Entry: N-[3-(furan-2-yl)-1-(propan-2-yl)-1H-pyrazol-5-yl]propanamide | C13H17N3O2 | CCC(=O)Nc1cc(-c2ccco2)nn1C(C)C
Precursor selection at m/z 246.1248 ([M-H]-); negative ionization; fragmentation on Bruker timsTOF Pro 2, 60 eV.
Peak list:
strong, 30-100%:
93.035; 104.038 [C6H4N2-]; 120.057 [C6H6N3-]; 148.052 [C7H6N3O-]
medium, 5-30%:
90.035 [C6H4N-]; 91.030; 93.046; 94.030; 118.030 [C7H4NO-]; 119.049; 132.034 [C7H4N2O-]; 146.036 [C7H4N3O-]; 174.031 [C8H4N3O2-]
weak, 0-5%:
79.019; 91.019; 92.051 [C6H6N-]
